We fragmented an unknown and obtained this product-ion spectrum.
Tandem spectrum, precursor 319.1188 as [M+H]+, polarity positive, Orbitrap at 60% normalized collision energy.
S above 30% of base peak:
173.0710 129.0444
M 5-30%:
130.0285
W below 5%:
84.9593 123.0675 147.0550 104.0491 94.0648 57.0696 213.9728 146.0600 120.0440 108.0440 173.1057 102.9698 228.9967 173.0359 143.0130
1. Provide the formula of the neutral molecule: C18H14N4O2
2. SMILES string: C(Cn1cnc2ccccc2c1=O)n1cnc2ccccc2c1=O
